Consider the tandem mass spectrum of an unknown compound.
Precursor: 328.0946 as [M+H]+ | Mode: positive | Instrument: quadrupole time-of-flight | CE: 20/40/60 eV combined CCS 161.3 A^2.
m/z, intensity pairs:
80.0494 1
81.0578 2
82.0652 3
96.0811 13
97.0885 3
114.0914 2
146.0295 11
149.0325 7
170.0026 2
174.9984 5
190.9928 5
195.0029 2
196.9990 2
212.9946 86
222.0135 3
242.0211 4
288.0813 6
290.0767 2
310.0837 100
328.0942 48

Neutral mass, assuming [M+H]+: 328.0946 - 1.0073 = 327.0873 Da.
68 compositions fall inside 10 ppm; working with C11H16F3N3O3S (+2.7 ppm; RDBE 4).
Identify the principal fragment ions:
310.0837 C11H15F3N3O2S+, loss of water (H2O)
288.0813 C11H15FN3O3S+, loss of F2H2
242.0211 C6H7F3N3O2S+, loss of C5H10O
212.9946 C5H4F3N2O2S+, loss of C6H13NO
149.0325 C5H4F3N2+, loss of C6H13NO3S
96.0811 C6H10N+, loss of C5H7F3N2O3S
Q: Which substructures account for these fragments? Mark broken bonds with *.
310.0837 *CC1CN(S(=O)(=O)c2cn(C)nc2C(F)(F)F)CC1C
212.9946 *S(=O)(=O)c1cn(C)nc1C(F)(F)F
149.0325 *c1cn(C)nc1C(F)(F)F
96.0811 *CC1CN(*)CC1C
Conclusion: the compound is CC1CN(S(=O)(=O)c2cn(C)nc2C(F)(F)F)CC1CO, formula C11H16F3N3O3S.
